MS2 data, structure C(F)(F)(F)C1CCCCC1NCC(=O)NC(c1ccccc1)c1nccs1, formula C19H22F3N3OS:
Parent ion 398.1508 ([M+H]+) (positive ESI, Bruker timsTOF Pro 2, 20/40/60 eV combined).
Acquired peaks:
Tall	174.038
Medium	173.030	180.100 [C8H13F3N+]	398.151 [C19H23F3N3OS+]
Short	130.066	131.068 [C7H9F2+]	191.065
CCS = 186.3
